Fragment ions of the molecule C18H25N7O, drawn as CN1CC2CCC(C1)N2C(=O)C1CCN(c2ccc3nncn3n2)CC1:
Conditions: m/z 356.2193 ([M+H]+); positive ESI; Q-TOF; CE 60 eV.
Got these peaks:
M (5-30%): 78.047 [C6H6+] / 82.066 [C5H8N+] / 84.082 [C5H10N+] / 110.096 [C7H12N+] / 117.044 [C7H5N2+] / 121.051 [C5H5N4+] / 127.125 / 146.049 / 158.058 / 175.099 [C9H11N4+] / 200.106 / 202.108 [C10H12N5+] / 256.157. S (>30%): 136.062 [C5H6N5+] / 138.092 [C8H12NO+] / 148.062 [C6H6N5+].
CCS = 199.1
